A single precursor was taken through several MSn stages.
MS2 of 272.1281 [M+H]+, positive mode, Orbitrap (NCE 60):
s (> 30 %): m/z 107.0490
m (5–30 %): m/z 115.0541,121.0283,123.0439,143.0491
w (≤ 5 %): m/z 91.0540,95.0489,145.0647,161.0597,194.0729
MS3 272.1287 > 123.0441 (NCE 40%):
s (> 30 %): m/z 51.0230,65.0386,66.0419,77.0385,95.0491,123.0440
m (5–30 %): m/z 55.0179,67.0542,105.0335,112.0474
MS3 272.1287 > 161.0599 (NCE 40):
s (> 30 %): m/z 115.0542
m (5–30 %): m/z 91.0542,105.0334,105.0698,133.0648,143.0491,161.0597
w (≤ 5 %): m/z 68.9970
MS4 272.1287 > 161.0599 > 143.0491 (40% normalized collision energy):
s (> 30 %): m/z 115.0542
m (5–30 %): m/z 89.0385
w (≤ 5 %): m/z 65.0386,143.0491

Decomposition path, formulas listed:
C16H18NO3+ -(C9H11NO)-> C7H7O2+
C16H18NO3+ -(C6H9NO)-> C10H9O2+ -(H2O)-> C10H7O+
1. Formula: C16H17NO3
2. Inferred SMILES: Oc1ccc(CC2NCCc3cc(O)c(O)cc32)cc1
3. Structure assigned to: Norcoclaurine
